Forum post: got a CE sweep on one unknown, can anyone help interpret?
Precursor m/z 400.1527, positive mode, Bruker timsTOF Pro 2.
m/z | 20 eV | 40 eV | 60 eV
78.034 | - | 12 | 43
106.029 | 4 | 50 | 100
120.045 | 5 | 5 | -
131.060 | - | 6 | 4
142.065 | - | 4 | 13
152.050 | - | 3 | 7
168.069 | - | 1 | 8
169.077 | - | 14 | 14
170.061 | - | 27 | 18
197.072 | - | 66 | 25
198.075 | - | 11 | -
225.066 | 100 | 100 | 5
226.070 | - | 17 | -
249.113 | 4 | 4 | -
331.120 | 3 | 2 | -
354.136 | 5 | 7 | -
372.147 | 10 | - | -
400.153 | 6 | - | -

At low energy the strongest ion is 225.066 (C13H9N2O2+), but at high energy 106.029 (C6H4NO+) outgrows it.
- What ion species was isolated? [M+H]+
- Molecular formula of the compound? C21H17N7O2
- Give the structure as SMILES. c1c(NC(=O)c2cccc(NC(=O)c3cccnc3)c2)cccc1-n1nnnc1C
